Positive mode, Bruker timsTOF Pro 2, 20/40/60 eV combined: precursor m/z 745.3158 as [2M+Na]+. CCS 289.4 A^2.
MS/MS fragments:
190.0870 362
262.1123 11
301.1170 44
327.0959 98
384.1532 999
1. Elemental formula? C18H23N3O5
2. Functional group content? ester, amide, imide, aniline nitrogen, urea, benzene ring, morpholine
3. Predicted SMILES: CC(OC(=O)c1ccc(N2CCOCC2)cc1)C(=O)NC(=O)NC1CC1
